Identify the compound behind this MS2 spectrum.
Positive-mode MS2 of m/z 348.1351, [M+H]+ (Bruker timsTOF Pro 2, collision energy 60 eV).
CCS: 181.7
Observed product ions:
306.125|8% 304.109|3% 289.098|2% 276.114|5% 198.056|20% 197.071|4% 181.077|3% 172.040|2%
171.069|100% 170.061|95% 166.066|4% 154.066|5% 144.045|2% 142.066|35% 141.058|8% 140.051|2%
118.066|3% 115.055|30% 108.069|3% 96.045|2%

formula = C20H17N3O3
smiles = CC(=O)Nc1cccc(NC(=O)c2cccc(Oc3ccncc3)c2)c1
